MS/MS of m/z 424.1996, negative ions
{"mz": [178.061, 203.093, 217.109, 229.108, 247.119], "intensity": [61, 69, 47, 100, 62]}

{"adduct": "[M-H]-", "candidate_formulas": "C16H32ClF4N3O3 (+0.1 ppm), C21H35Cl2F2NO (+1.2 ppm), C22H27N5O4 (+1.3 ppm), C14H31F4N5O3S (-3.5 ppm), C14H32ClN9O2S (-4.6 ppm); 49 CHNOPSFCl formulas within 5 ppm", "formula": "C22H27N5O4", "fragments": "247.119 C12H15N4O2-; 229.108 C12H13N4O-; 217.109 C11H13N4O-; 203.093 C10H11N4O-", "groups": "amide, benzene ring, morpholine, pyrimidine", "smiles": "Cc1cc2nc(N3CCOCC3)n(CC(=O)Nc3ccc(OCC)cc3)c(=O)c2n1C", "name": "2-[5,6-DIMETHYL-2-(MORPHOLIN-4-YL)-4-OXO-3H,4H,5H-PYRROLO[3,2-D]PYRIMIDIN-3-YL]-N-(4-ETHOXYPHENYL)ACETAMIDE", "instrument": "Orbitrap ID-X", "collision_energy": "60% (normalized)"}
